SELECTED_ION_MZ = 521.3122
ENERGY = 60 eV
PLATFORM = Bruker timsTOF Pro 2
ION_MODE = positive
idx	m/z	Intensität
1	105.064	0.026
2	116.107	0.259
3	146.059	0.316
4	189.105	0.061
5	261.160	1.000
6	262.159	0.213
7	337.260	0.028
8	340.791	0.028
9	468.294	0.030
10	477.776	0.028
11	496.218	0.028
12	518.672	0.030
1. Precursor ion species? [2M+H]+
2. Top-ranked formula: C15H20N2O2
3. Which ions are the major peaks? 261.160 C15H21N2O2+; 146.059 C9H8NO+; 116.107 C6H14NO+
4. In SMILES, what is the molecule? CC1(C)C(O)CC1NC(=O)C1CC1c1cccnc1
